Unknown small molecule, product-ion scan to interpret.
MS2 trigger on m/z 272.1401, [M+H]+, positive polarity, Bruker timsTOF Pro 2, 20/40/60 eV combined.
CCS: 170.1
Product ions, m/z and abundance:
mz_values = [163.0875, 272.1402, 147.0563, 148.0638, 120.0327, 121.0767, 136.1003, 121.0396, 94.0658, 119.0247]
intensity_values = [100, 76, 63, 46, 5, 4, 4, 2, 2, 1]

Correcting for [M+H]+, the parent compound comes out at 272.1401 - 1.0073 = 271.1328 Da.
Mass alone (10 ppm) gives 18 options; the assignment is C15H17N3O2, error +2.8 ppm, RDBE 9.
Fragments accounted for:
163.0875 C9H11N2O+, loss of C6H7NO
148.0638 C8H8N2O+, loss of C7H10NO
147.0563 C8H7N2O+, loss of C7H11NO
136.1003 C8H12N2+, loss of C7H6NO2
121.0767 C7H9N2+, loss of C8H9NO2
120.0327 C6H4N2O+, loss of C9H14NO
Substructures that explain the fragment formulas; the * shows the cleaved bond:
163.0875 *C(=O)Nc1ccc(C(C)C)nc1
136.1003 *Nc1ccc(C(C)C)nc1
120.0327 *C(=O)Nc1ccc(*)nc1
Taken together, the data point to CC(C)c1ccc(NC(=O)c2cc(C3CC3)on2)cn1 (C15H17N3O2).
